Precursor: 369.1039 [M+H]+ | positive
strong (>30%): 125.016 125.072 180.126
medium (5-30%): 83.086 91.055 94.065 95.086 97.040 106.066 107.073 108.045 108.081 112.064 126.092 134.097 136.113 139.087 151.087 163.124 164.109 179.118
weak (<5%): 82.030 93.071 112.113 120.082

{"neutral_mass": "368.0961", "formula": "C17H21ClN2O3S", "precursor_ion": "C17H22ClN2O3S+", "fragments": "180.126 C10H16N2O+, 163.124 C10H15N2+, 125.072 C6H9N2O+, 125.016 C7H6Cl+, 83.086 C6H11+", "diagnostic_ions": "125.016 = chlorobenzyl", "rdbe": "8", "smiles": "Cc1ccc(Cl)cc1S(=O)(=O)Nc1onc(C2CCCCC2)c1C", "instrument": "Bruker timsTOF Pro 2", "collision_energy": "40 eV", "ccs": "189.6"}
